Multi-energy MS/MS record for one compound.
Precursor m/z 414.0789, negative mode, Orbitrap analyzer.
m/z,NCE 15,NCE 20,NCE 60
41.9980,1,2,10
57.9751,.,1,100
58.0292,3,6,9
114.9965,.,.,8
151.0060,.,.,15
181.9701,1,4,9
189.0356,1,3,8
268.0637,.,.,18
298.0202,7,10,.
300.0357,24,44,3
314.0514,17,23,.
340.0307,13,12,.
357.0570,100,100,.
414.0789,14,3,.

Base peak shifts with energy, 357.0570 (C17H14ClN4OS-) first, then 57.9751 (CNS-) at the top of the ramp.
- The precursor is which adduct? [M-H]-
- For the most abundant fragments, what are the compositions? 357.0570 C17H14ClN4OS-, 57.9751 CNS-, 41.9980 CNO-
- Anyone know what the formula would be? C19H18ClN5O2S
- 2D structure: CNC(=O)NC(=O)CSc1nnc(Cc2ccccc2)n1-c1ccc(Cl)cc1
